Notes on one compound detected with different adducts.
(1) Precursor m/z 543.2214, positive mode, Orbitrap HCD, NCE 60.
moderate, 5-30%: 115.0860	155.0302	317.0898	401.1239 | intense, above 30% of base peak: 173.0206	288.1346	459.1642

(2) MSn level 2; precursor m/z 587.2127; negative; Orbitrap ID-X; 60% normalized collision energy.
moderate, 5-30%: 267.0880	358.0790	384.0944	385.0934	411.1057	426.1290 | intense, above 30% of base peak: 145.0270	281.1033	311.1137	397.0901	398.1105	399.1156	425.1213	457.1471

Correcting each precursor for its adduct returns 542.2141 from 543.2214 as [M+H]+, 542.2145 from 587.2127 as [M+HCOO]-.
{"formula": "C28H29F3N4O4", "fragments": "from the [M+HCOO]- precursor, 145.0270 C7H4F3-", "class": "Bipyridines and oligopyridines", "smiles": "c1(-c2cc(NC(=O)c3cccc(C(F)(F)F)c3)cnc2C)cnc(OC2CCOCC2)c(N2CCOCC2)c1"}
